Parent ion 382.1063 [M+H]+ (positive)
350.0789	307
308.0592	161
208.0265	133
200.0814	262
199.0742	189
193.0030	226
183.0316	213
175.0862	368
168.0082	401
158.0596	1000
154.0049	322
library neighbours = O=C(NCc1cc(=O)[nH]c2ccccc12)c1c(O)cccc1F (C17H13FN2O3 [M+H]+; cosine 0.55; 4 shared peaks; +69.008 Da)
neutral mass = 381.0993
candidate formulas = C19H16ClN5O2 (-0.6 ppm), C12H21ClF4N3O2P (-1.5 ppm), C9H22ClF2N7OS2 (+1.7 ppm), C17H20NO7P (+3.4 ppm), C12H12F5N7O2 (+4.6 ppm); 70 CHNOPSFCl formulas within 5 ppm
formula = C19H16ClN5O2
precursor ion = C19H17ClN5O2+
neutral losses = CH4O (methanol) to 350.0789
groups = methoxy; aniline nitrogen; benzene ring; furan; aryl chloride
smiles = COc1ccc(Cl)cc1Nc1nc(N)nc(-c2oc3ccccc3c2C)n1
name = N-[4-amino-6-(3-methyl-1-benzofuran-2-yl)-1,3,5-triazin-2-yl]-N-(5-chloro-2-methoxyphenyl)amine
instrument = Orbitrap ID-X
collision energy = NCE 60
